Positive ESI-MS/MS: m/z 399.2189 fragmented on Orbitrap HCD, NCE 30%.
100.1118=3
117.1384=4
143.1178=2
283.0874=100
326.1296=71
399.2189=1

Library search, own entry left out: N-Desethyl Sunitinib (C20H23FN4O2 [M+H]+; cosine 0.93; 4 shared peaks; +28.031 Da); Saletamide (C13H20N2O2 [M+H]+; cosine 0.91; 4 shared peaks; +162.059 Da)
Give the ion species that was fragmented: [M+H]+
Which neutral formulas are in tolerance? C22H27FN4O2 (-0.5 ppm), C16H35ClN4O3S (-0.5 ppm), C19H36F2O2S2 (-2.1 ppm), C17H30N6O3S (+4.1 ppm); 33 CHNOPSFCl formulas within 5 ppm
Molecular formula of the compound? C22H27FN4O2
Fragment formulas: 326.1296 C18H17FN3O2+, 283.0874 C16H12FN2O2+, 117.1384 C6H17N2+
What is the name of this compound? Sunitinib
Molecular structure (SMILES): N(CC)(CC)CCNC(=O)c1c(C)[nH]c(C=C2C(=O)Nc3ccc(F)cc32)c1C
